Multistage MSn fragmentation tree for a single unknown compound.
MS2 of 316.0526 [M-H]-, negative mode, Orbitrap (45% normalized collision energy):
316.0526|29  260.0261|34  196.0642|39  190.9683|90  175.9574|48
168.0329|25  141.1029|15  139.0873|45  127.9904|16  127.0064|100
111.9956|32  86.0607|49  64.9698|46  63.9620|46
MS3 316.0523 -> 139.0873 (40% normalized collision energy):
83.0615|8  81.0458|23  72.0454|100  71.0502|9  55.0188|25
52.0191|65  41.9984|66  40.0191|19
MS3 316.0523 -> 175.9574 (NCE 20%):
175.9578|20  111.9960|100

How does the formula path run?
C12H15ClN3O3S- -(C5H4ClNO2S)-> C7H11N2O-
C12H15ClN3O3S- -(C7H12N2O)-> C5H3ClNO2S-
formula: C12H16ClN3O3S
smiles: CCC(=O)N1CCC(NS(=O)(=O)c2cncc(Cl)c2)C1
name: 5-chloro-N-(1-propanoylpyrrolidin-3-yl)pyridine-3-sulfonamide
